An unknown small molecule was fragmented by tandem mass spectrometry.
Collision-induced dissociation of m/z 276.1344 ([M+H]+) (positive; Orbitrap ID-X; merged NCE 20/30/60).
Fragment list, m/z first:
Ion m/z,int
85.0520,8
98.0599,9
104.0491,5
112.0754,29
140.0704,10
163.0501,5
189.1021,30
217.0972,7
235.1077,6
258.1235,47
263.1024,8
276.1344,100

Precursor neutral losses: H2O (water) to 258.1235. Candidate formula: C14H17N3O3. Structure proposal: CNC(=O)c1ccc(C(=O)N2CCOCC23CC3)cn1. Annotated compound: N-methyl-5-{7-oxa-4-azaspiro[2.5]octane-4-carbonyl}pyridine-2-carboxamide.
